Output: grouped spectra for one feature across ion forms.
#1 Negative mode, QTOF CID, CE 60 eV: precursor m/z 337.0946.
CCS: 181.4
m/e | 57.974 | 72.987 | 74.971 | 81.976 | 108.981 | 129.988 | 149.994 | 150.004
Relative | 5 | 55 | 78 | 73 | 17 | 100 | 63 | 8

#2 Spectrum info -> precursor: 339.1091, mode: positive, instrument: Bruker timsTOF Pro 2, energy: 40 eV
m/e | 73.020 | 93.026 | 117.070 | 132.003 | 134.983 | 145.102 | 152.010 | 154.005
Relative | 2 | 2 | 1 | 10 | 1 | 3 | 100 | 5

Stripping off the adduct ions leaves 338.1019 from 337.0946 as [M-H]-; 338.1018 from 339.1091 as [M+H]+.
From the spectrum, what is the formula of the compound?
C15H16F2N4OS
Fragmentation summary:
from the [M+H]+ precursor, 154.005 C5H4N3OS+; 152.010 C3H4F2N3S+
Any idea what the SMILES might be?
O=C(NCC1CCCc2ccccc21)Nc1nnc(C(F)F)s1
